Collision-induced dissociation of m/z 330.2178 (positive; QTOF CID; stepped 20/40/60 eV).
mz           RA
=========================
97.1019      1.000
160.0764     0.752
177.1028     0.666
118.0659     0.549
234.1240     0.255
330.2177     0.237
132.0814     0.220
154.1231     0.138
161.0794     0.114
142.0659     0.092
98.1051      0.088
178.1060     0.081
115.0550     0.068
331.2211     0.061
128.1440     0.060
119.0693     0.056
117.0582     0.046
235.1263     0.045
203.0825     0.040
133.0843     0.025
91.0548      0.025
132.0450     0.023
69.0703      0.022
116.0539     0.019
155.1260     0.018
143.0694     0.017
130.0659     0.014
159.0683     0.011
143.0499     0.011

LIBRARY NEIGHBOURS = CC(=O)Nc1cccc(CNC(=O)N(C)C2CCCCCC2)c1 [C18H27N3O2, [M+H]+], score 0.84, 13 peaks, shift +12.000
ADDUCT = [M+H]+
FORMULA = C19H27N3O2
FRAGMENTS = 234.1240 C12H16N3O2+; 177.1028 C10H13N2O+; 160.0764 C10H10NO+; 154.1231 C9H16NO+; 142.0659 C10H8N+; 132.0814 C9H10N+; 118.0659 C8H8N+; 97.1019 C7H13+
SMILES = c1cccc2c1NC(=O)CC2CNC(=O)N(C)C1CCCCCC1
